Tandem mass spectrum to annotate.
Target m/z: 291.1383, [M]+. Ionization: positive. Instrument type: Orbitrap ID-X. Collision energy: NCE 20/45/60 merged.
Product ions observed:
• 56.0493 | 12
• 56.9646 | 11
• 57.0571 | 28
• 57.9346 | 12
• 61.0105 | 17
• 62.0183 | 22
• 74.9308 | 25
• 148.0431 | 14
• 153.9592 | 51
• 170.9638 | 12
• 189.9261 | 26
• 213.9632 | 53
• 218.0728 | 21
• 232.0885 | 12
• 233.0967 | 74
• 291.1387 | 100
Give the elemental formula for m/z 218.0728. C11H9FN3O+. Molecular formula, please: C15H18FN3O2. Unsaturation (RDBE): 8. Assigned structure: CC1CC(=O)NN=C1c1ccc(N2CCOCC2)c(F)c1.
